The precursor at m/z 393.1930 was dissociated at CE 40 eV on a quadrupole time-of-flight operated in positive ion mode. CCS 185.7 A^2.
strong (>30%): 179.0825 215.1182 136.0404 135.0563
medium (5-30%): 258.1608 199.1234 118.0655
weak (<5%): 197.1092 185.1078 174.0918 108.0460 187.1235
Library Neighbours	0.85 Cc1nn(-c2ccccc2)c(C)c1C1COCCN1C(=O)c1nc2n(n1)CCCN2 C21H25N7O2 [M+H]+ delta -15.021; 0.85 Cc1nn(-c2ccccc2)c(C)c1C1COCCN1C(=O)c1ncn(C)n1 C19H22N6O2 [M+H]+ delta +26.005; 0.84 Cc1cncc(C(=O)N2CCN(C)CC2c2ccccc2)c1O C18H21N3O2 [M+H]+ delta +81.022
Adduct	[M+H]+
Candidate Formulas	C22H24N4O3 (+2.3 ppm), C17H25ClN8O (+4.4 ppm), C16H29ClN4O5 (+7.8 ppm), C20H31F3S2 (+9.7 ppm); 91 CHNOPSFCl formulas within 10 ppm
Formula	C22H24N4O3
Smiles	Cc1cc(=O)c(C(=O)N2CCOCC2c2c(C)nn(-c3ccccc3)c2C)c[nH]1
